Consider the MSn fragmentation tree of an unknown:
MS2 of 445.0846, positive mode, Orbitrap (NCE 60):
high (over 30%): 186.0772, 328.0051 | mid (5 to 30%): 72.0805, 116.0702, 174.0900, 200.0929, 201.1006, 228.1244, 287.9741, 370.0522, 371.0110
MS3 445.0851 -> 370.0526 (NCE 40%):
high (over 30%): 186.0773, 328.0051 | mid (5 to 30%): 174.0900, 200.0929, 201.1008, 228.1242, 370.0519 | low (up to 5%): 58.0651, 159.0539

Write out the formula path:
C15H22IN6O2+ -(C2H5NO2)-> C13H17IN5+
Question: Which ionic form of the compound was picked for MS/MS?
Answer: [M+H]+
Question: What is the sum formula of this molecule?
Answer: C15H21IN6O2
Question: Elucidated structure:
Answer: COC(=O)NC(C)CNc1nccc(-c2cn(C(C)C)nc2I)n1
